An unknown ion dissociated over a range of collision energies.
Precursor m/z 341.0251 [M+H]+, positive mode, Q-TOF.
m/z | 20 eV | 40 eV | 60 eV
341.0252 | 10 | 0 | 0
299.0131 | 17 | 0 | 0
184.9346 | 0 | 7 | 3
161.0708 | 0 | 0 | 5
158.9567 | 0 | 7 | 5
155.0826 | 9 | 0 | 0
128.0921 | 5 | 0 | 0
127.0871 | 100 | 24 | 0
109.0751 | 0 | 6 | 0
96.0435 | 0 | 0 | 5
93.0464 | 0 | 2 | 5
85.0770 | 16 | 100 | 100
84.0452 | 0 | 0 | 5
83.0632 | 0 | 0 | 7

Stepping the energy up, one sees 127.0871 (C6H11N2O+) lose its lead to 85.0770 (C4H9N2+).
Q: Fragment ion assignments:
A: 299.0131 C10H12BrN4O2+, 127.0871 C6H11N2O+, 85.0770 C4H9N2+
Q: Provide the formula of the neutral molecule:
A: C12H13BrN4O3
Q: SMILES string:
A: c1cc(Br)oc1-c1noc(C2(N)CCN(C(C)=O)C2)n1
